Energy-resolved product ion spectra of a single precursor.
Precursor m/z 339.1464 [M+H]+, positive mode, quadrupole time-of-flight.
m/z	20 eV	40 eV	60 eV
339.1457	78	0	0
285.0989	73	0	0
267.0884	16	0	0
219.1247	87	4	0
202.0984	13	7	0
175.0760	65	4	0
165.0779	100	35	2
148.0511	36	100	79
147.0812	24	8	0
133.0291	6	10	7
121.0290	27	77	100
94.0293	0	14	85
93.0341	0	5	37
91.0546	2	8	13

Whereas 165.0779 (C7H9N4O+) is the most intense fragment under gentle conditions, 121.0290 (C7H5O2+) prevails under harsh ones.
Label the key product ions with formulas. 285.0989 C14H13N4O3+, 267.0884 C14H11N4O2+, 175.0760 C11H11O2+, 165.0779 C7H9N4O+, 148.0511 C7H6N3O+, 147.0812 C10H11O+, 121.0290 C7H5O2+, 93.0341 C6H5O+. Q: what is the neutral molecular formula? C18H18N4O3. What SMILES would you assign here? O=C(NCc1nc(-c2ccco2)n[nH]1)c1ccccc1OCC1CC1.
